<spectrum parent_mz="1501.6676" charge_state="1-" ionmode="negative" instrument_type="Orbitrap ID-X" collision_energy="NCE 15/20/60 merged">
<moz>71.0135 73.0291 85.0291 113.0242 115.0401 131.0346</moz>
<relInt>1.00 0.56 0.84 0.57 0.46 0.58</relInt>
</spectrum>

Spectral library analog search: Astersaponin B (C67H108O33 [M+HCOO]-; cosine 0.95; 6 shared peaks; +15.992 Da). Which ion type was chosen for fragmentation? [M+HCOO]-. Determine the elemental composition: C67H108O34. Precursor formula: C68H109O36-. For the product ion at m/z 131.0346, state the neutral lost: C63H102O32. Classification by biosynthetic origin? Terpenoids; Triterpenoids; Oleanane triterpenoids. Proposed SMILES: C1(O)(CO)COC(OC2C(O)C(OC3C(OC(=O)C45CCC(C)(C)CC4C4=CCC6C7(C)CC(O)C(OC8OC(COC9OCC(O)C(O)C9O)C(O)C(O)C8O)C(C)(C)C7CCC6(C)C4(C)CC5O)OCC(O)C3O)OC(C)C2OC2OCC(O)C(OC3OCC(O)C(O)C3O)C2O)C1O. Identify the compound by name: Astersaponin A.
